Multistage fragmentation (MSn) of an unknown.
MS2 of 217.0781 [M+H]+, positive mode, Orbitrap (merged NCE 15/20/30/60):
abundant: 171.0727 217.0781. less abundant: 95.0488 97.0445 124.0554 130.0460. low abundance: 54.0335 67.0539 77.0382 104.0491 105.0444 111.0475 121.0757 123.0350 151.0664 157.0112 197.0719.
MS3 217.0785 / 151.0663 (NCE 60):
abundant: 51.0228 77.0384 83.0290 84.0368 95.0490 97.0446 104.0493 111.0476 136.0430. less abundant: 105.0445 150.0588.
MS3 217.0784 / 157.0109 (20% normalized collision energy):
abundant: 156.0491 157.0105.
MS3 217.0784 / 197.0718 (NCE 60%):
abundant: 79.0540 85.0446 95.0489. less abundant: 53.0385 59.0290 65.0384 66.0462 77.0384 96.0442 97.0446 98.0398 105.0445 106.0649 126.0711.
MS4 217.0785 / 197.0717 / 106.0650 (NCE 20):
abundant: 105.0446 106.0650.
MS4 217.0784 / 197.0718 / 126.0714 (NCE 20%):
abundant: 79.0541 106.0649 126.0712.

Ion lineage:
C9H11F2N2O2+, minus CH3FO2 gives C8H8FN2+
C9H11F2N2O2+, minus FH gives C9H10FN2O2+, minus C2H2FNO2 gives C7H8N+
Write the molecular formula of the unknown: C9H10F2N2O2. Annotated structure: O=C(O)Cn1nc(C(F)F)c2c1CCC2.
